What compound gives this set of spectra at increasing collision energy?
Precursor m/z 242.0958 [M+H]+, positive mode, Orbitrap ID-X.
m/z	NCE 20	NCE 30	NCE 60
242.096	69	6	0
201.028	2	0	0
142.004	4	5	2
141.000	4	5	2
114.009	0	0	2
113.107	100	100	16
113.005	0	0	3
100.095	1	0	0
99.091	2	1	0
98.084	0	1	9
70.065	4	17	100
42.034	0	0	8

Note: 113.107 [C6H13N2+] is the top peak at low CE, replaced by 70.065 [C4H8N+] once the energy is high.
Formula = C10H15N3O2S
Smiles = c1(CN2CCN(C)CC2)nc(C(=O)O)cs1
